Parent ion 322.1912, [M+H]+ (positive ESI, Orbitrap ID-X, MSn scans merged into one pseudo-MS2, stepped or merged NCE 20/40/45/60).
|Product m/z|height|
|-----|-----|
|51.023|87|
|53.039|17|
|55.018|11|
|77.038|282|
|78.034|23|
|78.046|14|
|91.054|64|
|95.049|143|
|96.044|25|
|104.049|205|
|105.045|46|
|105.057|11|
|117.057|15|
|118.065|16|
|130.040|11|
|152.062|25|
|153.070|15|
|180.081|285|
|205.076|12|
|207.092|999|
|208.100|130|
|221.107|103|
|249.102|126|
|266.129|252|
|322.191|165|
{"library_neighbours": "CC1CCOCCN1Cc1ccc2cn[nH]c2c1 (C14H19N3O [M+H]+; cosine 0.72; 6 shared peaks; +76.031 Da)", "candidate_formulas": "C20H23N3O (-0.6 ppm), C12H27N5O3S (+1.4 ppm), C15H23F4N3 (+3.5 ppm); 8 CHNOPSFCl formulas within 5 ppm", "formula": "C20H23N3O", "smiles": "CC(C)(C)NC(=O)CCc1ccc2nc(-c3ccccc3)[nH]c2c1"}
